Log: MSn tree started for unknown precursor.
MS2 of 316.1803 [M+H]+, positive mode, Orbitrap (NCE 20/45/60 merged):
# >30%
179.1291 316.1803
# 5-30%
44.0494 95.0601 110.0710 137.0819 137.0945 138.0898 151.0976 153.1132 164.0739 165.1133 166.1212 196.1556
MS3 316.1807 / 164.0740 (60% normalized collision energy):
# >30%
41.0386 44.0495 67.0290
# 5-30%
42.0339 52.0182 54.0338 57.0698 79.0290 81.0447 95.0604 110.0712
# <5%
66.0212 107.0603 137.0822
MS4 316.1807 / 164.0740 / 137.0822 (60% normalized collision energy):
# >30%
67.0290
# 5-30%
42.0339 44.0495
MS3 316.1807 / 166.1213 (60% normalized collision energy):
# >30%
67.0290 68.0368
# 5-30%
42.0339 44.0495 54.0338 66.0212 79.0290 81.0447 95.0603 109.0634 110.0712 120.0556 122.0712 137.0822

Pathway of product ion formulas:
C13H26N5O2S+, minus C7H12N4 gives C6H14NO2S+
C13H26N5O2S+, minus C5H12NO2S gives C8H14N4+
Formula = C13H25N5O2S
Smiles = CCCCS(=O)(=O)NCCNc1cc(NCC)nc(C)n1
